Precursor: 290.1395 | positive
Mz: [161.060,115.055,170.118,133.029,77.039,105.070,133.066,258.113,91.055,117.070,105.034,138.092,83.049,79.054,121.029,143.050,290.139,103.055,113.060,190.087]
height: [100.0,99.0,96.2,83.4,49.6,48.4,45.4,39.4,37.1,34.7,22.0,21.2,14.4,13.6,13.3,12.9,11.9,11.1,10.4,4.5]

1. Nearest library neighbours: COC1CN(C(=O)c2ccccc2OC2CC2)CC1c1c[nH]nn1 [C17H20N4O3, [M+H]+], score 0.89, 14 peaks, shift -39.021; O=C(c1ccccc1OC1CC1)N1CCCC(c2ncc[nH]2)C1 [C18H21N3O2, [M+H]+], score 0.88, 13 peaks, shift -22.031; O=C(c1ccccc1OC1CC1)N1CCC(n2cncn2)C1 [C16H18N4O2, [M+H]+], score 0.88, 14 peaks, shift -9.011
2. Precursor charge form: [M+H]+
3. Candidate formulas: C9H16F5N5 (-1.3 ppm), C16H19NO4 (+2.8 ppm), C13H23NO4S (-8.8 ppm); 23 CHNOPSFCl formulas within 10 ppm
4. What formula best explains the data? C16H19NO4
5. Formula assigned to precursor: C16H20NO4+
6. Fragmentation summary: 258.113 C15H16NO3+, 161.060 C10H9O2+, 133.066 C9H9O+, 133.029 C8H5O2+, 115.055 C9H7+, 105.070 C8H9+, 91.055 C7H7+, 77.039 C6H5+
7. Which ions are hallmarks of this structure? 105.034 = benzoyl, 77.039 = phenyl
8. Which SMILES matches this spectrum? COC(=O)C1(CNC(=O)c2ccccc2OC2CC2)CC1
9. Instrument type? Bruker timsTOF Pro 2
10. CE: 20/40/60 eV combined
11. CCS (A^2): 166.1
